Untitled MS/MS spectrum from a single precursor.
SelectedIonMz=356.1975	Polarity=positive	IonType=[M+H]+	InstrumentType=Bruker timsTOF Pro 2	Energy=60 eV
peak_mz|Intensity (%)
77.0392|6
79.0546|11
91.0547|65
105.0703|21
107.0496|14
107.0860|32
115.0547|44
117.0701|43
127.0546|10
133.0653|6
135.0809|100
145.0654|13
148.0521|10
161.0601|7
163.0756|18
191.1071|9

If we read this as [M+H]+, the neutral should be 356.1975 - 1.0073 = 355.1902 Da.
Mass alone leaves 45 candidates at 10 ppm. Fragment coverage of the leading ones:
C17H26FN3O4 -1.4 ppm, 98%
C20H25N3O3 +1.8 ppm, 100%
C18H30NO4P -2.9 ppm, 98%
C14H26N7O2P +4.7 ppm, 100%
C13H22FN9O2 +6.1 ppm, 100%
Tied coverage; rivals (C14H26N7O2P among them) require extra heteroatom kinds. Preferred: C20H25N3O3, +1.8 ppm, RDBE 10.
Product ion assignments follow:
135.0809 C9H11O+, loss of C11H15N3O2
117.0701 C9H9+, loss of C11H17N3O3
115.0547 C9H7+, loss of C11H19N3O3
107.0860 C8H11+, loss of C12H15N3O3
91.0547 C7H7+, loss of C13H19N3O3; benzyl/tropylium
Structural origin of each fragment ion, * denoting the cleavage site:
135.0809 *c1cc(*)c2c(c1)CC(C)O2
Formula C20H25N3O3 - structure CCOc1cc(CNc2ccnc(C(=O)N(C)C)c2)c2c(c1)CC(C)O2.
